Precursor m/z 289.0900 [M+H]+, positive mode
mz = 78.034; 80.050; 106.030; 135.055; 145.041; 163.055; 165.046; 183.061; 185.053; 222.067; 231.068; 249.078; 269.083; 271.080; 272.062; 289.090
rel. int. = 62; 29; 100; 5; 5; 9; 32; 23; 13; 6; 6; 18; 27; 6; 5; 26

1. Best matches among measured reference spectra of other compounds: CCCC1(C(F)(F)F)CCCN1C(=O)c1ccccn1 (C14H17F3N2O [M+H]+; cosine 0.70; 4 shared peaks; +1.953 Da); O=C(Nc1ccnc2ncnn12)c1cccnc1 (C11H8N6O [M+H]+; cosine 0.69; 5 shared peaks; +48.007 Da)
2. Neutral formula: C14H10F2N4O
3. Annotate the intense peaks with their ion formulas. 269.083 C14H10FN4O+; 249.078 C14H9N4O+; 106.030 C6H4NO+; 80.050 C5H6N+; 78.034 C5H4N+
4. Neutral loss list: FH (hydrogen fluoride) to 269.083
5. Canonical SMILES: c1c(NC(=O)c2cccnc2)ccc2[nH]c(C(F)F)nc12
6. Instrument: Bruker timsTOF Pro 2
7. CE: 40 eV
8. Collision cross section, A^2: 169.5
